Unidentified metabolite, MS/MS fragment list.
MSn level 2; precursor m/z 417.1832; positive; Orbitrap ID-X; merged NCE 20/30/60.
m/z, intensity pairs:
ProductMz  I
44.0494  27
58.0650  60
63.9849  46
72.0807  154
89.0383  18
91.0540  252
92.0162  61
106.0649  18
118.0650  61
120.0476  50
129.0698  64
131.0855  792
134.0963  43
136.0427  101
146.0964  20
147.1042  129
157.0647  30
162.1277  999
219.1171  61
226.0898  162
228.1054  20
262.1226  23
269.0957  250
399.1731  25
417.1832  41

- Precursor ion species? [M+H]+
- What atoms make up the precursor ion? C22H29N2O4S+
- Which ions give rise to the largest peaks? 269.0957 C12H17N2O3S+, 226.0898 C11H16NO2S+, 162.1277 C11H16N+, 131.0855 C10H11+, 91.0540 C7H7+
- Any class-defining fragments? 91.0540 = benzyl/tropylium
- Best-fit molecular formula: C22H28N2O4S
- Note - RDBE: 10
- Groups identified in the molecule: amide, alcohol, sulfonamide, benzene ring
- Which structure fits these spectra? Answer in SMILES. CCN(CC)S(=O)(=O)c1ccc(CNC(=O)C2(O)CCc3ccccc3C2)cc1
